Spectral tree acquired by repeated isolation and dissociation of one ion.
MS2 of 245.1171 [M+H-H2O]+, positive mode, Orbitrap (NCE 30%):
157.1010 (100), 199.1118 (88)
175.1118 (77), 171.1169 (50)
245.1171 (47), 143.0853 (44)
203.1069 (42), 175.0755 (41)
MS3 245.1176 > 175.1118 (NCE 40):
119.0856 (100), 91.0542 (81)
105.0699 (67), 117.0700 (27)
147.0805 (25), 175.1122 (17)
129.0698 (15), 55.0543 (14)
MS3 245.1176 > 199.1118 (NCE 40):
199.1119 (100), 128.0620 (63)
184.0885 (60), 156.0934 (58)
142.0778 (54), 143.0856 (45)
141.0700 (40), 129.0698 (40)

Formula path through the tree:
C15H17O3+ -(C3H2O2)-> C12H15O+
C15H17O3+ -(CH2O2)-> C14H15O+
{"formula": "C15H18O4", "class": "Terpene lactones", "smiles": "C=C1C(=O)OC2C1CCC(C)=C1CCC(=O)OC12C", "name": "Psilostachyin B", "reported_from": "Ambrosia tenuifolia, Ambrosia psilostachya, Ambrosia confertiflora, Ambrosia artemisiifolia and 1 more"}
